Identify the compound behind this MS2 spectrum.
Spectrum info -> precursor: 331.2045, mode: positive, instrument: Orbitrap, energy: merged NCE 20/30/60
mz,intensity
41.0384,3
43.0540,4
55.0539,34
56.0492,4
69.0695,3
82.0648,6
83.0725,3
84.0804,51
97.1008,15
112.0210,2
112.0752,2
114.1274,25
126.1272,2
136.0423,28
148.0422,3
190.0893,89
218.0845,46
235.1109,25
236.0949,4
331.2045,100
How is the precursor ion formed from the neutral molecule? [M+H]+. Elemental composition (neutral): C16H30N2O3S. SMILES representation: CCCS(=O)(=O)N1CCC(C(=O)NC2CCCCC2C)CC1. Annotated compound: N-(2-methylcyclohexyl)-1-(propylsulfonyl)piperidine-4-carboxamide.
